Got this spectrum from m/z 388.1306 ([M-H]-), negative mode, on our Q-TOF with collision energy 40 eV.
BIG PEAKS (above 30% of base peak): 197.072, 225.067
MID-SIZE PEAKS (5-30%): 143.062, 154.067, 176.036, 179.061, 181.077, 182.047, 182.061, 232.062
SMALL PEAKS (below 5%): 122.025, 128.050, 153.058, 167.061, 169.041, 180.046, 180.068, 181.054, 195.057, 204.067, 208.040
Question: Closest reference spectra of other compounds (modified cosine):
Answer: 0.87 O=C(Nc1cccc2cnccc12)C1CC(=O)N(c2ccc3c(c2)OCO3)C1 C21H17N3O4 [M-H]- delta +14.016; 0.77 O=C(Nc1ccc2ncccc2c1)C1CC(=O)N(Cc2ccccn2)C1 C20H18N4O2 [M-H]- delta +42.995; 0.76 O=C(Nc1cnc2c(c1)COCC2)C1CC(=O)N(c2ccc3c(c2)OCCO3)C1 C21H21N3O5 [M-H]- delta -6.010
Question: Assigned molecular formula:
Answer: C22H19N3O4
Question: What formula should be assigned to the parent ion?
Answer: C22H18N3O4-
Question: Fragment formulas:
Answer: 225.067 C13H9N2O2-; 197.072 C12H9N2O-; 182.061 C12H8NO-; 181.077 C12H9N2-; 143.062 C9H7N2-
Question: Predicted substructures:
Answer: amide, lactam, benzene ring, pyridine
Question: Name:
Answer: 1-(2,3-dihydro-1,4-benzodioxin-6-yl)-5-oxo-N-(quinolin-5-yl)pyrrolidine-3-carboxamide
Question: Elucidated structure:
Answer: O=C(Nc1cccc2ncccc12)C1CC(=O)N(c2ccc3c(c2)OCCO3)C1
